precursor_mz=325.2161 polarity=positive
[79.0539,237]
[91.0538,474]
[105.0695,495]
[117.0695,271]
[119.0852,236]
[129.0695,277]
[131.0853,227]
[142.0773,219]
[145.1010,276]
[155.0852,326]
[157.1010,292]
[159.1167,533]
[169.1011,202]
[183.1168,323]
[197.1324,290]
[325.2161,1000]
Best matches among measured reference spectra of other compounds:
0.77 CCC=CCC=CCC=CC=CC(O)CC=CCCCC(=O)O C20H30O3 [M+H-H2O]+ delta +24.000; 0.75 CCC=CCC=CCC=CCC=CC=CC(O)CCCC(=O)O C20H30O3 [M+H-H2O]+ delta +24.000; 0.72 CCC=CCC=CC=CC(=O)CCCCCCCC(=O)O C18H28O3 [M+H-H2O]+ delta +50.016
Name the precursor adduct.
[M+H-2H2O]+
So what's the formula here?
C22H32O4
For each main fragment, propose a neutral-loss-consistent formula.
159.1167 C12H15+; 105.0695 C8H9+; 91.0538 C7H7+
Class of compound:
Eicosanoids
Identify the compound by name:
Iloprost
Structure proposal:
CC#CCC(C)C(O)C=CC1C(O)CC2CC(=CCCCC(=O)O)CC21
Which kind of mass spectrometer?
Orbitrap ID-X
CE:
merged NCE 20/30/60
